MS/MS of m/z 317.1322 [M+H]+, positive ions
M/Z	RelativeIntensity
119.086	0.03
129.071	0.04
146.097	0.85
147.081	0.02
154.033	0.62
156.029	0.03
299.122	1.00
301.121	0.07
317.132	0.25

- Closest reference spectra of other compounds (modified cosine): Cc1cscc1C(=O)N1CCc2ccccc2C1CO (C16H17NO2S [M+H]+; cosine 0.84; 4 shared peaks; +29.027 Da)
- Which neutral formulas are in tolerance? C17H20N2O2S (+1.2 ppm), C12H23F3N2S2 (-1.7 ppm), C9H16F4N6O2 (-6.8 ppm), C9H19ClF2N6O2 (+7.3 ppm), C13H16N8S (+9.7 ppm); 51 CHNOPSFCl formulas within 10 ppm
- what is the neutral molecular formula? C17H20N2O2S
- Main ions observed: 299.122 C17H19N2OS+, 154.033 C7H8NOS+, 146.097 C10H12N+, 129.071 C10H9+, 119.086 C9H11+
- What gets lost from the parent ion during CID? H2O (water) to 299.122
- Total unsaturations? 9
- Anyone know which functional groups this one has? amide; alcohol; benzene ring; thiazole
- Give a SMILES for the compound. CC(C)c1nc(C(=O)N2CCc3ccccc3C2CO)cs1
- Instrument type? Bruker timsTOF Pro 2
- Collision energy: 20 eV
- CCS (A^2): 174.3
